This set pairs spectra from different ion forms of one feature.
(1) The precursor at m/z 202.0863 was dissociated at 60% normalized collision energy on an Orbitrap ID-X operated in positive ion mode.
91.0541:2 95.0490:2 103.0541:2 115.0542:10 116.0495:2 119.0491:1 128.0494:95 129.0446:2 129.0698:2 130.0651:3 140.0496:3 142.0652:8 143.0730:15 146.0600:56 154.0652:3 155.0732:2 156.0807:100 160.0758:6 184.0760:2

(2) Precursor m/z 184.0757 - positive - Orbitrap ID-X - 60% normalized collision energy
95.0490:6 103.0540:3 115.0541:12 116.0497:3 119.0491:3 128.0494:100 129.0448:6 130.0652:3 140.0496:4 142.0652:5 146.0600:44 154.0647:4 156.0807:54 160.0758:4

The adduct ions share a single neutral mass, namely 201.0790 from 202.0863 as [M+H]+, 201.0790 from 184.0757 as [M+H-H2O]+.
Question: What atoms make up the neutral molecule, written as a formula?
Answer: C12H11NO2
Question: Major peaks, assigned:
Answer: from the [M+H]+ precursor, 156.0807 C11H10N+; 154.0652 C11H8N+; 143.0730 C10H9N+; 142.0652 C10H8N+; 128.0494 C9H6N+
Question: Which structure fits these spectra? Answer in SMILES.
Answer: O=C(O)CCc1ccc2ccccc2n1
Question: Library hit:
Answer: 2-quinolinepropanoic acid
